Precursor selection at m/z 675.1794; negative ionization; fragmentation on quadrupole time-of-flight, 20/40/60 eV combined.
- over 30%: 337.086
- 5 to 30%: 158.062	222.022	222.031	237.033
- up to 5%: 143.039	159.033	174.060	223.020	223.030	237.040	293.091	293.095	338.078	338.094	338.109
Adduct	[2M-H]-
Formula	C15H18N2O5S
Fragments	158.062 C10H8NO-
Smiles	OC(=O)C(CCC)NS(=O)(=O)c1ccc(OC)c2cccnc12
